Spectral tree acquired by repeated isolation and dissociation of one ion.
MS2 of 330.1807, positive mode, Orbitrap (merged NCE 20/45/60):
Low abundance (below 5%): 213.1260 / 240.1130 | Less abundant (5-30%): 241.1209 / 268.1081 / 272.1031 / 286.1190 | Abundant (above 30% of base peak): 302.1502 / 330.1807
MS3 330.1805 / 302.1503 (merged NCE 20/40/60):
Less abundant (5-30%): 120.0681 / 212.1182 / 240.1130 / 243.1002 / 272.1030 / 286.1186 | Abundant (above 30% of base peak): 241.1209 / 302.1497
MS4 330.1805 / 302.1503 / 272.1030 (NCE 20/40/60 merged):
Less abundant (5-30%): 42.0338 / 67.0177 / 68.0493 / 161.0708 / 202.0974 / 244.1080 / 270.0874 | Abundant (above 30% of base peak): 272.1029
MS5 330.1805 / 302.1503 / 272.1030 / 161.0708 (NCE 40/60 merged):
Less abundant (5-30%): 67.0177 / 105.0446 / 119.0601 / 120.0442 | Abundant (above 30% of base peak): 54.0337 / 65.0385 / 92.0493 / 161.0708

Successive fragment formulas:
C18H24N3O3+, minus C2H4 gives C16H20N3O3+, minus C2H6 gives C14H14N3O3+
Question: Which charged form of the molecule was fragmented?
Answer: [M+H]+
Question: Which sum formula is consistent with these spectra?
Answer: C18H23N3O3
Question: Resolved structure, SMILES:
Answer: C1CCC1c1cc(Nc2cc(OC)c(OC)c(OC)c2)nc(C)n1
